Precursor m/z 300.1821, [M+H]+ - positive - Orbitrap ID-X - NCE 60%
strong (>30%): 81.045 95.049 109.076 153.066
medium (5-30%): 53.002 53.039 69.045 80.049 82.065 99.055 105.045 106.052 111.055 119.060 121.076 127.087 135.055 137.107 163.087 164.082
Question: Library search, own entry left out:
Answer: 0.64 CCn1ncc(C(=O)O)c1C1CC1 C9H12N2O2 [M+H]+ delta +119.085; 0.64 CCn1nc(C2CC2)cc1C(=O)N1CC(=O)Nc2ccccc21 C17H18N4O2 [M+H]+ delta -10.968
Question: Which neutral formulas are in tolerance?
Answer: C8H23ClFN9 (-0.2 ppm), C16H21N5O (+0.7 ppm), C12H26FNO6 (+1.4 ppm); 7 CHNOPSFCl formulas within 5 ppm
Question: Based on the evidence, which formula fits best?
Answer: C16H21N5O
Question: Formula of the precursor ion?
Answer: C16H22N5O+
Question: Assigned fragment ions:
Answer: 121.076 C7H9N2+, 109.076 C6H9N2+, 81.045 C4H5N2+
Question: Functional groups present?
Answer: amide; pyrazole
Question: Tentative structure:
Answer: CCCc1nccnc1NC(=O)c1cc(C2CC2)nn1CC
